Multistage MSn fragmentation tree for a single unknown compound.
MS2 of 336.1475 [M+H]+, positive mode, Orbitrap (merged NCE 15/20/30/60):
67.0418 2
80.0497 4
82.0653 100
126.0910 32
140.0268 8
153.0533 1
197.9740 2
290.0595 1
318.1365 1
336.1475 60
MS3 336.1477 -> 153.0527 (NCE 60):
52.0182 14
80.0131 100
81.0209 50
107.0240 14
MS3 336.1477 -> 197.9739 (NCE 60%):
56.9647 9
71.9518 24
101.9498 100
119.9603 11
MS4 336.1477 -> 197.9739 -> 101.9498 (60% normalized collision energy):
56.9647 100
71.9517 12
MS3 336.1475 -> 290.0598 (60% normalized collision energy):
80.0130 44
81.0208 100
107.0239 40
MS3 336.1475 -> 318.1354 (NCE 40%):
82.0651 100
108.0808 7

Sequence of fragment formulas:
C17H23ClN3O2+ -(H2O)-> C17H21ClN3O+
Formula: C17H22ClN3O2
Smiles: O=C(CCC1CCNC1)NC1CCN(c2cccc(Cl)c2)C1=O
